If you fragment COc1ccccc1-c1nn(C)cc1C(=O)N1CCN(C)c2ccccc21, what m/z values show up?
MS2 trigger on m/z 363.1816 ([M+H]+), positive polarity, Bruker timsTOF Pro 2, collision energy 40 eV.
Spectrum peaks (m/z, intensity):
215.0818 (1000) <C12H11N2O2+>
200.0585 (703) <C11H8N2O2+>
187.0872 (311) <C11H11N2O+>
146.0605 (71) <C9H8NO+>
159.0923 (48) <C10H11N2+>
160.0766 (41) <C10H10NO+>
118.0658 (33) <C8H8N+>
170.0605 (27) <C11H8NO+>
172.0636 (21) <C10H8N2O+>
CCS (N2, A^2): 186.0
